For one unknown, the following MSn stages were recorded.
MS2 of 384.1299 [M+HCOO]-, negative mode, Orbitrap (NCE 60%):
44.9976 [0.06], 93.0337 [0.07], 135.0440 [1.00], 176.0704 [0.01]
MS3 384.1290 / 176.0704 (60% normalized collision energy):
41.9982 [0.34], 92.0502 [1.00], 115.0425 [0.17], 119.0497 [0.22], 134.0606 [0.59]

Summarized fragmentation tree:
C17H22NO9-, minus C7H12O7 gives C10H10NO2-
Which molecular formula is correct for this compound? C16H21NO7. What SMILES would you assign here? CC(=O)NC1C(Oc2ccc(C(C)=O)cc2)OC(CO)C(O)C1O.
